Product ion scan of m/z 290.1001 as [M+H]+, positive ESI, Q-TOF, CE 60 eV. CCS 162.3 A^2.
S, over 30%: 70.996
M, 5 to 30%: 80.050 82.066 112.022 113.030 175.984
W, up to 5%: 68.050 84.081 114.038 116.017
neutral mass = 289.0919
formula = C11H19N3O2S2
smiles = CNC1CCN(S(=O)(=O)c2sc(C)nc2C)CC1
